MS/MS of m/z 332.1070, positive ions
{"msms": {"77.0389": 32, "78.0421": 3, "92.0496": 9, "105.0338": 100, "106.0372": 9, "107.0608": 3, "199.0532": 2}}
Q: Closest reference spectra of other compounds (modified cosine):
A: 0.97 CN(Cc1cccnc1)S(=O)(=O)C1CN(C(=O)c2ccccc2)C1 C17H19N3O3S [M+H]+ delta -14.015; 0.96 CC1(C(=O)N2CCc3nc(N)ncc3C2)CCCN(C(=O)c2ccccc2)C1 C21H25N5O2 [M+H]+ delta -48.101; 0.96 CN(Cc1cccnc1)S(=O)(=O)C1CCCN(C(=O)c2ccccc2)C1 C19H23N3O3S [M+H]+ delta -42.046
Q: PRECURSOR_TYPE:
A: [M+H]+
Q: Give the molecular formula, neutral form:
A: C16H17N3O3S
Q: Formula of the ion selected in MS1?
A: C16H18N3O3S+
Q: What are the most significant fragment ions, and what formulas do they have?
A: 105.0338 C7H5O+; 92.0496 C6H6N+; 77.0389 C6H5+
Q: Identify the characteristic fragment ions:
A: 105.0338 = benzoyl; 77.0389 = phenyl
Q: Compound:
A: 1-benzoyl-N-[(pyridin-3-yl)methyl]azetidine-3-sulfonamide
Q: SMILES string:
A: O=C(c1ccccc1)N1CC(S(=O)(=O)NCc2cccnc2)C1
Q: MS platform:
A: Bruker timsTOF Pro 2
Q: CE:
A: 40 eV
Q: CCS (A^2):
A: 172.7
